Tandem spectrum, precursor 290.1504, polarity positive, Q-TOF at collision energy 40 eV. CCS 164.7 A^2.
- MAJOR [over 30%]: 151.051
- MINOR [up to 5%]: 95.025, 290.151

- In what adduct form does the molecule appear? [M+H]+
- Possible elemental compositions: C15H19N3O3 (+1.7 ppm), C13H24NO4P (-4.1 ppm), C9H20N7O2P (+5.2 ppm), C15H22ClF2N (+7.7 ppm); 19 CHNOPSFCl formulas within 10 ppm
- Based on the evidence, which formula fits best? C15H19N3O3
- Assign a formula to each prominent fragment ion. 151.051 C7H7N2O2+
- Structure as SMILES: O=C(c1cc2n(n1)CCCO2)N1CC2C3CCC(O3)C2C1
